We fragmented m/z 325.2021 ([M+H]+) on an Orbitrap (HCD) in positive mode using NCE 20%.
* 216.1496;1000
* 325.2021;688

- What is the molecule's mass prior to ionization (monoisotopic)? 324.1950
- Formula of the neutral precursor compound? C19H24N4O
- Write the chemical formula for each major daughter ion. 216.1496 C13H18N3+
- Rings/DBs: 10
- What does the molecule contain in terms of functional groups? pyridine; piperidine; pyrimidine
- Top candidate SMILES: Cc1cccnc1OCC1CCN(c2ncnc3c2CCC3)CC1
